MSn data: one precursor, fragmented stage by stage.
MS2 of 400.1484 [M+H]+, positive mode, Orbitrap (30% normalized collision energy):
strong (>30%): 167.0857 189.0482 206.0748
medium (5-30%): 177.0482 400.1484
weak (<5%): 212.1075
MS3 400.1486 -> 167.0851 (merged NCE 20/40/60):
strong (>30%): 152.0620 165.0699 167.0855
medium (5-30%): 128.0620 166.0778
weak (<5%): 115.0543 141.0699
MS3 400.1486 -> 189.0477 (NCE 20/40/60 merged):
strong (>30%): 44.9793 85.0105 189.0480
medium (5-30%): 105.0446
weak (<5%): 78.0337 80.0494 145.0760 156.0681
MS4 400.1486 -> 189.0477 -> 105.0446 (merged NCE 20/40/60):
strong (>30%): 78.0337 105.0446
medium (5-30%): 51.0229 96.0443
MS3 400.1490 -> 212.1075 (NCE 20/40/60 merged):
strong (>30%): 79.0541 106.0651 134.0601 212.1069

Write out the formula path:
C24H22N3OS+ -(C11H11N3OS)-> C13H11+
C24H22N3OS+ -(C14H13NO)-> C10H9N2S+
C24H22N3OS+ -(C10H8N2S)-> C14H14NO+
- State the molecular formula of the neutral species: C24H21N3OS
- What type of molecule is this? Benzene and substituted derivatives / Diphenylmethanes
- SMILES: O=C(NCCc1csc(-c2ccccn2)n1)C(c1ccccc1)c1ccccc1
